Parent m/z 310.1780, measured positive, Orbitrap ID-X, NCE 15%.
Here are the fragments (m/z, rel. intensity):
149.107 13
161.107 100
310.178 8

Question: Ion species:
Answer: [M+H]+
Question: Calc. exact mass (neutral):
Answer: 309.1702
Question: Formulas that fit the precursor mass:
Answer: C14H28ClNO4 (+0.1 ppm), C16H19N7 (+1.7 ppm), C8H20F5N7 (+2.2 ppm), C15H23F4NO (-2.8 ppm); 12 CHNOPSFCl formulas within 5 ppm
Question: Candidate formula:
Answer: C16H19N7
Question: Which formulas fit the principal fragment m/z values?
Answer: 161.107 C10H13N2+, 149.107 C9H13N2+
Question: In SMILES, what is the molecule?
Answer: Cn1cnc2c(NCc3cccnc3N3CCCC3)ncnc21
Question: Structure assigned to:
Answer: 9-methyl-N-{[2-(pyrrolidin-1-yl)pyridin-3-yl]methyl}-9H-purin-6-amine
